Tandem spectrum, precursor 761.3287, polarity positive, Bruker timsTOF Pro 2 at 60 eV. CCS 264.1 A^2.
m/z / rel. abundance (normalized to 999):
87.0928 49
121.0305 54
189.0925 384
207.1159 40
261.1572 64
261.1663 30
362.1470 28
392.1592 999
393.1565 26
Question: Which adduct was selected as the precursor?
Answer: [2M+Na]+
Question: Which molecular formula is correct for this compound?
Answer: C20H23N3O4
Question: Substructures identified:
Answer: methoxy; urea; benzene ring; pyridine
Question: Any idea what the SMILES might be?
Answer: COc1ccc(CNC(=O)NC(c2ccc3c(c2)OCCO3)C2CC2)cn1
